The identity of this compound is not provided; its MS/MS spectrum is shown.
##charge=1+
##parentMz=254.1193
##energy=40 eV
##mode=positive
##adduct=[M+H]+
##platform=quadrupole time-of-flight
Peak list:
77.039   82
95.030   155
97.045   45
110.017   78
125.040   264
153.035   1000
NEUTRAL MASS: 253.1114
PRECURSOR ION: C13H17FNO3+
FRAGMENTS: 153.035 C8H6FO2+, 125.040 C7H6FO+, 110.017 C6H3FO+, 95.030 C6H4F+, 77.039 C6H5+
DIAGNOSTIC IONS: 77.039 = phenyl
FORMULA: C13H16FNO3
RDBE: 6
SMILES: C1(CNC(=O)c2ccc(OC)c(F)c2)CCCO1
